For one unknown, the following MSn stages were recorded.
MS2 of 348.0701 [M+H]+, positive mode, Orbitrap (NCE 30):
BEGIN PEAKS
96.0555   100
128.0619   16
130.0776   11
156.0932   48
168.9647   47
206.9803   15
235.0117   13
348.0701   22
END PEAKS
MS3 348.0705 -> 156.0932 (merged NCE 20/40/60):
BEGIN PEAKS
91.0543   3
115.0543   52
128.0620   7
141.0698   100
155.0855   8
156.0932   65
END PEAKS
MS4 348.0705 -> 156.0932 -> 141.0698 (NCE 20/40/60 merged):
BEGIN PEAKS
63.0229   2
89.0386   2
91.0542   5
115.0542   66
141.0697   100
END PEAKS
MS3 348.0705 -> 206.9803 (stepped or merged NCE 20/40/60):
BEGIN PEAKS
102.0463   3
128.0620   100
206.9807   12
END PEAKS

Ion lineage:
C16H19BrN3O+ -(C4H7BrN3O)-> C12H12+ -(CH3)-> C11H9+
C16H19BrN3O+ -(C6H11N3O)-> C10H8Br+
Predicted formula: C16H18BrN3O. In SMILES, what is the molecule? Brc1cccc(C2(CNc3ncccn3)CCOCC2)c1.
